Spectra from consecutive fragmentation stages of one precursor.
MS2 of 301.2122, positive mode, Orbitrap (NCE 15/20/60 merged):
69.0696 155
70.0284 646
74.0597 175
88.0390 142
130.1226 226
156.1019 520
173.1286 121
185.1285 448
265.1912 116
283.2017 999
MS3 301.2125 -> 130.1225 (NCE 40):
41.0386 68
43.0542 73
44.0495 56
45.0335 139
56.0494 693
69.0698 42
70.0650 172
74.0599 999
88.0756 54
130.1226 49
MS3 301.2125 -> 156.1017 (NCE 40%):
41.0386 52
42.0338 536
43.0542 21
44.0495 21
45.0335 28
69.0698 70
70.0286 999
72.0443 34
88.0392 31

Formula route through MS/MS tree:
C15H29N2O4+ -(C8H13NO3)-> C7H16NO+
C15H29N2O4+ -(C7H15NO2)-> C8H14NO2+
1. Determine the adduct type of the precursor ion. [M+H]+
2. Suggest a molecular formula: C15H28N2O4
3. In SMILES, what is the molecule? CC(C)C1CN(C(=O)NCCC2(O)CCOCC2)CCO1
